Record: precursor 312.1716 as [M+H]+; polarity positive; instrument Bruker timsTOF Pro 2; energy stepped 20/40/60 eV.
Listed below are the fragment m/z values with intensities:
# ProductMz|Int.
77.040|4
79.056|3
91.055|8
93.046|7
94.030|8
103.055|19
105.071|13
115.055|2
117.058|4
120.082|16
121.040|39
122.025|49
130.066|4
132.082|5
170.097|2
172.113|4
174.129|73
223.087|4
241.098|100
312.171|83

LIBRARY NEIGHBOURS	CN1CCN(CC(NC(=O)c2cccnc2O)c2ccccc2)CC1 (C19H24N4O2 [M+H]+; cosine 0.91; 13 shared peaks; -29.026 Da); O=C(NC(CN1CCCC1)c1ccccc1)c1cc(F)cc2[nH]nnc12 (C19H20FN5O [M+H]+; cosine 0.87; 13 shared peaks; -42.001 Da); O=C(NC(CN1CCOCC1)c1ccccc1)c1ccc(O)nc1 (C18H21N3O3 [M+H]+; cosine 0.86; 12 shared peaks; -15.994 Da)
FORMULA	C18H21N3O2
PRECURSOR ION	C18H22N3O2+
FRAGMENTS	241.098 C14H13N2O2+; 174.129 C12H16N+; 122.025 C6H4NO2+; 121.040 C6H5N2O+; 120.082 C8H10N+; 105.071 C8H9+; 103.055 C8H7+; 94.030 C5H4NO+
SMILES	O=C(NC(CN1CCCC1)c1ccccc1)c1cccnc1O
